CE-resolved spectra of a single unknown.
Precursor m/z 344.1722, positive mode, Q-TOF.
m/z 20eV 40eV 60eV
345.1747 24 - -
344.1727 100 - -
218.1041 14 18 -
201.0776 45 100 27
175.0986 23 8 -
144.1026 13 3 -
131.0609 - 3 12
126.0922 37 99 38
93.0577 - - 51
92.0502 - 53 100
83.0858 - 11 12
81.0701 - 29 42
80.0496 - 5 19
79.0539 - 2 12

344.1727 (C17H22N5O3+) rules the low-energy spectrum, and 92.0502 (C6H6N+) rules the high-energy one.
{"adduct": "[M+H]+", "formula": "C17H21N5O3", "smiles": "c1ncccc1Cn1cc(NC(=O)NC2CCC(C(=O)O)CC2)cn1"}
